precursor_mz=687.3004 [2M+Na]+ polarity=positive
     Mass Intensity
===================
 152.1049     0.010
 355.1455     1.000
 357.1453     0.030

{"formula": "C18H24N2O2S", "smiles": "CCOC1CCN(C(=O)NC(C)c2csc3ccccc23)CC1", "name": "N-[1-(1-benzothiophen-3-yl)ethyl]-4-ethoxypiperidine-1-carboxamide", "instrument": "Bruker timsTOF Pro 2", "collision_energy": "20/40/60 eV combined", "ccs": "259.4"}
